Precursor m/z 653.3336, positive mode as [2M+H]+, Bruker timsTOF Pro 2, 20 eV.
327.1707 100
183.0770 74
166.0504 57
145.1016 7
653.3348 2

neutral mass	326.1630
formula	C19H22N2O3
smiles	Cc1cc(O)cc(=O)n1CC(=O)NC1(C)CCCc2ccccc21
